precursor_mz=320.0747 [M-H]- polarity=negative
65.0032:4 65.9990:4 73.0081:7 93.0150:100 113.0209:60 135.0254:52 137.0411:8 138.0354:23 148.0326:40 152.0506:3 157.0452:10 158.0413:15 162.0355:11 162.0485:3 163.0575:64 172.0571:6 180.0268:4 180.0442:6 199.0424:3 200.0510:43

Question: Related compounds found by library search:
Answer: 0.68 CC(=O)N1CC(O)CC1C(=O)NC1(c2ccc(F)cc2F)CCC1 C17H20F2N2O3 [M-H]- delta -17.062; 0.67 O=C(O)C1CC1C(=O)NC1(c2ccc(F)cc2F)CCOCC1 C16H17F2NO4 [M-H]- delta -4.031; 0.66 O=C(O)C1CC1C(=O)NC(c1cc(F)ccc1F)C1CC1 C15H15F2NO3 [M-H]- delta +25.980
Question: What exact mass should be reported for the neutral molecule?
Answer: 321.0813
Question: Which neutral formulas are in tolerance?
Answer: C10H19Cl2F2N3O2 (-0.8 ppm), C16H13F2NO4 (+2.2 ppm), C8H20FN3O5S2 (-2.7 ppm), C12H15N7S2 (-3.3 ppm), C13H17F2NO4S (-8.3 ppm); 71 CHNOPSFCl formulas within 10 ppm
Question: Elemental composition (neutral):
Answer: C16H13F2NO4
Question: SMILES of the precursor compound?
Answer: O=C(O)c1coc(C(=O)NC2(c3ccc(F)cc3F)CCC2)c1
Question: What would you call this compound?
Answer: 5-{[1-(2,4-difluorophenyl)cyclobutyl]carbamoyl}furan-3-carboxylic acid
Question: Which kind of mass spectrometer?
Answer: Bruker timsTOF Pro 2
Question: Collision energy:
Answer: 60 eV
Question: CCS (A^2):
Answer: 184.0
